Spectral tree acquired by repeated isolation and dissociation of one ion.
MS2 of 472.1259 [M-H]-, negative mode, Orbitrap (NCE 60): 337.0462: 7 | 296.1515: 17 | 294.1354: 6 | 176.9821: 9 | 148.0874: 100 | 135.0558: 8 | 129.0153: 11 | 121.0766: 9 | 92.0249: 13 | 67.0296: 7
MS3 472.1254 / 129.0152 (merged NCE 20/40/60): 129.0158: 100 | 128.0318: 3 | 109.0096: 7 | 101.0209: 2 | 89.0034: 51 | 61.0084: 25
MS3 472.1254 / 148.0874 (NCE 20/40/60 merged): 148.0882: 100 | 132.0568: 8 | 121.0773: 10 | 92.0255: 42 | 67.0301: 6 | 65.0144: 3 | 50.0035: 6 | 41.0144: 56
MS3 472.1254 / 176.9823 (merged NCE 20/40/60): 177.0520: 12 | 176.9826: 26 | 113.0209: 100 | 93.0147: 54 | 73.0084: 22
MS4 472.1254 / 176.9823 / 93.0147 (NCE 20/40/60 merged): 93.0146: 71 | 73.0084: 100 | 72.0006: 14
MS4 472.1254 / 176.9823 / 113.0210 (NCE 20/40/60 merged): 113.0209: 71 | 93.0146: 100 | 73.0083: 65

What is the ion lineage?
C22H20F2N5O3S-, minus C14H10F2N2O3S gives C8H10N3-
C22H20F2N5O3S-, minus C16H17N5O gives C6H3F2O2S-, minus FHO2S gives C6H2F-
C22H20F2N5O3S-, minus C16H17N5O gives C6H3F2O2S-, minus O2S gives C6H3F2-
Candidate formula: C22H21F2N5O3S. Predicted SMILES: Nc1nccc(C2CCCN(C(=O)c3cccc(NS(=O)(=O)c4ccc(F)c(F)c4)c3)C2)n1.
